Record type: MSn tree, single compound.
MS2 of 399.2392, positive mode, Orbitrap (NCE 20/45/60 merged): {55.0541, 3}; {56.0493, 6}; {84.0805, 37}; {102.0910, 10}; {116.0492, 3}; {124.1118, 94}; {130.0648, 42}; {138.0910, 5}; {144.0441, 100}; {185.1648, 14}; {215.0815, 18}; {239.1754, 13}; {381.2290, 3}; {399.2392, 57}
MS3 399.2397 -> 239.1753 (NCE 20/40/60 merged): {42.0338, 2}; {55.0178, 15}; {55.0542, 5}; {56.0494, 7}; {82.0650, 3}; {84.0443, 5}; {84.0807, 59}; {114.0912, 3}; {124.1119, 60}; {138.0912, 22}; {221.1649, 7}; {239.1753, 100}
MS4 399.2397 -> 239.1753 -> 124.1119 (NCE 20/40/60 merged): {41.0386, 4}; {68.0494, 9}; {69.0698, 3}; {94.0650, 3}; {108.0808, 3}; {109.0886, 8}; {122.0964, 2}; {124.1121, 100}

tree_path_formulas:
C22H31N4O3+ -(C9H8N2O)-> C13H23N2O2+ -(C5H9NO2)-> C8H14N+
Adduct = [M+H]+
Formula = C22H30N4O3
Smiles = CC1(O)CCN(C2CCN(C(=O)CCNC(=O)c3cc4ccccc4[nH]3)CC2)C1
